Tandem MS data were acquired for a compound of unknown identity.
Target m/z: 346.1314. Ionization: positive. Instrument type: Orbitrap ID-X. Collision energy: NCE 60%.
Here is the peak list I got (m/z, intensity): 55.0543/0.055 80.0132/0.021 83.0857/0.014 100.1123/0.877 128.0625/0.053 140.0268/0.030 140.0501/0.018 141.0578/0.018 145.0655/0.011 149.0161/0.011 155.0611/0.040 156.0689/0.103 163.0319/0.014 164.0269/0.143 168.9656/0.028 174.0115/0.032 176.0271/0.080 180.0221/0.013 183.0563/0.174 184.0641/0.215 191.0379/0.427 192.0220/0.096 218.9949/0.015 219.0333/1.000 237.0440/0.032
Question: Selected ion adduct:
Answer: [M+H]+
Question: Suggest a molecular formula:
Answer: C18H20ClN3O2
Question: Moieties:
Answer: amide; benzene ring; aryl chloride
Question: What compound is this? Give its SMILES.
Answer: O=C(Cn1nc(-c2ccc(Cl)cc2)ccc1=O)N1CCCCCC1
Question: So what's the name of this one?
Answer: 2-(2-(azepan-1-yl)-2-oxoethyl)-6-(4-chlorophenyl)pyridazin-3(2H)-one
